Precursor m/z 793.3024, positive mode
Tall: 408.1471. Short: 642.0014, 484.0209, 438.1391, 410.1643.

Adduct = [2M+Na]+
Formula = C19H23N5O2S
Instrument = Bruker timsTOF Pro 2
Collision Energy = 40 eV
